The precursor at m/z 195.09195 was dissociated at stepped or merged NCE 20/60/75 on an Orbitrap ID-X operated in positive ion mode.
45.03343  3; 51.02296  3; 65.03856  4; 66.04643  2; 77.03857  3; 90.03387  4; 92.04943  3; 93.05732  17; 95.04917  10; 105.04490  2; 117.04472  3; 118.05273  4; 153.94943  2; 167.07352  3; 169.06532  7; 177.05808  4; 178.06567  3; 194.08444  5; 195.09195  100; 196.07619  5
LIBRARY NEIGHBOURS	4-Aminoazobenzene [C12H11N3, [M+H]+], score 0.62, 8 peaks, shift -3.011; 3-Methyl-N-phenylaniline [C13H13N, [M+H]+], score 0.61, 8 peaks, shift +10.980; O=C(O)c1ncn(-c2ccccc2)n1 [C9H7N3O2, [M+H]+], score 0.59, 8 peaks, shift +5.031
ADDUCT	[M+H]+
FORMULA	C13H10N2
FRAGMENTS	194.08444 C13H10N2+; 178.06567 C13H8N+; 177.05808 C13H7N+; 77.03857 C6H5+
NEUTRAL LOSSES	H3N (ammonia) to 178.06567
CLASS	Benzoquinolines
NAME	aminacrine
SMILES	Nc1c2ccccc2nc2ccccc12
